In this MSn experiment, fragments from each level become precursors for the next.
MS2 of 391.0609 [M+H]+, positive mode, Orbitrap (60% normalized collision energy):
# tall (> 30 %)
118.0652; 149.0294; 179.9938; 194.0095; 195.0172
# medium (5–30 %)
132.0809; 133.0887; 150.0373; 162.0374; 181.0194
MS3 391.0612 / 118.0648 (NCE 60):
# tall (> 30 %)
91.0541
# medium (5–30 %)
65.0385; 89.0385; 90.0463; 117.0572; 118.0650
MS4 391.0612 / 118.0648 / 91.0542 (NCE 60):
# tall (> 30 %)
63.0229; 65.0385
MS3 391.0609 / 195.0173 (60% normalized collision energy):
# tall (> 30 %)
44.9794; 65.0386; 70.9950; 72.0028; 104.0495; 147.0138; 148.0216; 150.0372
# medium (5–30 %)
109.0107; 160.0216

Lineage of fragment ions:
C18H19N2O2S3+, minus C10H11NO2S3 gives C8H8N+, minus CHN gives C7H7+
C18H19N2O2S3+, minus C9H10NO2S gives C9H9NS2+
Elemental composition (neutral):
C18H18N2O2S3
Chemotaxonomic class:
Organoheterocyclic compounds / Indoles and derivatives
What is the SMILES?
c1(-c2cc(S(=O)(=O)N3c4ccccc4CC3C)c(C)s2)nc(C)cs1
